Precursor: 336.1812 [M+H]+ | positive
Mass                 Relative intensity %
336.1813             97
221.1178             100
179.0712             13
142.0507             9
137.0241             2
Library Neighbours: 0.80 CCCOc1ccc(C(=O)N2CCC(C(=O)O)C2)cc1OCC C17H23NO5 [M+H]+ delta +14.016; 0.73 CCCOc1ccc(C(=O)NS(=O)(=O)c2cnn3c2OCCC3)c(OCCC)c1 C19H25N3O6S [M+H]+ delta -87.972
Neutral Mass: 335.1733
Formula: C18H25NO5
Precursor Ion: C18H26NO5+
Fragments: 221.1178 C13H17O3+, 179.0712 C10H11O3+, 142.0507 C6H8NO3+
Smiles: C1(C(=O)O)CCN(C(=O)c2ccc(OCCC)c(OCCC)c2)C1
Instrument: Bruker timsTOF Pro 2
Collision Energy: 20 eV
Ccs: 188.2
